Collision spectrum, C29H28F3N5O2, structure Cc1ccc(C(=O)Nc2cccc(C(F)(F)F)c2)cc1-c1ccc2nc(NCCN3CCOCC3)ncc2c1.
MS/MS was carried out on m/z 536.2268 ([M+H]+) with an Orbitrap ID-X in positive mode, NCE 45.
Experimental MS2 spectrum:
mz: 70.065 84.080 114.091 449.158
I: 0.07 0.03 1.00 0.82
